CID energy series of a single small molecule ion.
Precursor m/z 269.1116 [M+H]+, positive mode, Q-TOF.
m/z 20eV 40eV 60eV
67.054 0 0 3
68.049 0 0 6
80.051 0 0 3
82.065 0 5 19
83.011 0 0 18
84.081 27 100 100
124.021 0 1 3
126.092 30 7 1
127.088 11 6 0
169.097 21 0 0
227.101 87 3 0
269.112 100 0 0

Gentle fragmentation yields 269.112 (C10H16F3N2O3+) as the main ion, while stronger fragmentation makes 84.081 (C5H10N+) the main ion.
Question: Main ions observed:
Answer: 227.101 C8H14F3N2O2+; 169.097 C8H13N2O2+; 127.088 C6H11N2O+; 126.092 C7H12NO+; 84.081 C5H10N+; 83.011 C2H2F3+; 82.065 C5H8N+
Question: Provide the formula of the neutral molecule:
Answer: C10H15F3N2O3
Question: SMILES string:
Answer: CC(=O)N1CCC(NC(=O)OCC(F)(F)F)CC1
